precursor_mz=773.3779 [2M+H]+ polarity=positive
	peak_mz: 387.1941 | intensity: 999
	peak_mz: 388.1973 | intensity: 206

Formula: C22H22N6O
Precursor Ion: C44H45N12O2+
Instrument: Bruker timsTOF Pro 2
Collision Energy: 20/40/60 eV combined
Ccs: 277.1
